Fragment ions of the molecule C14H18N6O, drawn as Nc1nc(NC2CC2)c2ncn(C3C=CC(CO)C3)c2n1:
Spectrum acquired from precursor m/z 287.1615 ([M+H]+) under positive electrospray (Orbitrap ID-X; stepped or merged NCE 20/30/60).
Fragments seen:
<mz>58.065 67.054 79.054 95.049 109.051 134.046 149.082 150.065 164.093 174.078 191.104 287.162</mz>
<intensity>7 3 19 4 5 9 3 23 3 13 100 23</intensity>
